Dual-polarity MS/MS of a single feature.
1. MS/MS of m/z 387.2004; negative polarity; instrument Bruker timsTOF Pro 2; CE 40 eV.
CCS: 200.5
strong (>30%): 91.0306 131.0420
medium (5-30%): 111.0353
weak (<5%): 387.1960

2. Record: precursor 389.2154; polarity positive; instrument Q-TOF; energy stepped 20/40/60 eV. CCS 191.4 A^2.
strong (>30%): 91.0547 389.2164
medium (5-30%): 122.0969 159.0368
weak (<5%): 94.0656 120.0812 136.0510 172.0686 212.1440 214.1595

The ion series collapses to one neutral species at 388.2077 from 387.2004 as [M-H]-; 388.2081 from 389.2154 as [M+H]+.
{"formula": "C21H26F2N4O", "fragments": "from the [M+H]+ precursor, 159.0368 C6H5F2N2O+, 122.0969 C8H12N+, 91.0547 C7H7+", "smiles": "Cn1cc(C(=O)NCC2CN(Cc3ccccc3)CC23CCC3)c(C(F)F)n1"}
